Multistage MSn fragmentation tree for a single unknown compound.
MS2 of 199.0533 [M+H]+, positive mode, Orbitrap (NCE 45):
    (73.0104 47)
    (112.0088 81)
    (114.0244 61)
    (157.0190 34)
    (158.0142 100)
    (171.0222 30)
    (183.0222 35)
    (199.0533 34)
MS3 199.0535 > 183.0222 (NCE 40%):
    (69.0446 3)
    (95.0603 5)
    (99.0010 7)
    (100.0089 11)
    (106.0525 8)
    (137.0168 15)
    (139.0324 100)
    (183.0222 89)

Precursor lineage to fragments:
C8H11N2O2S+ -(CH4)-> C7H7N2O2S+
Formula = C8H10N2O2S
Smiles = Cc1nc(NC2CC2)sc1C(=O)O
